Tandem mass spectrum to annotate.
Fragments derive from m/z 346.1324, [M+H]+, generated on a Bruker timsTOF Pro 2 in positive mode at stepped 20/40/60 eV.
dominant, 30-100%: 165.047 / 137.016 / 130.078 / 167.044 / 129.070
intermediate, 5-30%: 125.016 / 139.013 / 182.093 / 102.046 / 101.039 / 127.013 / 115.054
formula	C18H20ClN3O2
smiles	c1cc(C2(NC(=O)CCc3nc(C4CC4)no3)CCC2)ccc1Cl
